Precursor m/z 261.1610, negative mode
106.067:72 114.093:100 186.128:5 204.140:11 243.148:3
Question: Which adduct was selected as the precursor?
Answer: [M-H]-
Question: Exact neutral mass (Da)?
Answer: 262.1681
Question: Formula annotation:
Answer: C15H22N2O2
Question: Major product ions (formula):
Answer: 204.140 C13H18NO-, 114.093 C6H12NO-, 106.067 C7H8N-
Question: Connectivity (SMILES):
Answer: CNC(=O)c1cccc(NC(=O)CCC(C)C)c1C
Question: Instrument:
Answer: Bruker timsTOF Pro 2
Question: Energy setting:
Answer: 40 eV
Question: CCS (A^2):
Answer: 170.6
